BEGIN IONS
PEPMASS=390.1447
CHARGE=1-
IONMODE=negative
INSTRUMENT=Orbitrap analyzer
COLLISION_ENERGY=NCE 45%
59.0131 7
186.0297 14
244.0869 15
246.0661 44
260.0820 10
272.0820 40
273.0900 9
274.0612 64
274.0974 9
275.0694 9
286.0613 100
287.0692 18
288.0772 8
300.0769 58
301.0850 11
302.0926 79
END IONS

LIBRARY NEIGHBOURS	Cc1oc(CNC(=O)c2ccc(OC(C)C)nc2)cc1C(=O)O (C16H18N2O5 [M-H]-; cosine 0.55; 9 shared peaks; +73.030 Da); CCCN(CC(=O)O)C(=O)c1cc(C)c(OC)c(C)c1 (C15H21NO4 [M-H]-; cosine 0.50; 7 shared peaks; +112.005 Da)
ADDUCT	[M-H]-
FORMULA	C22H21N3O4
CLASS	Benzodiazines
SMILES	C#Cc1cccc(Nc2ncnc3cc4c(cc23)OCCOCCOCCO4)c1
NAME	Icotinib
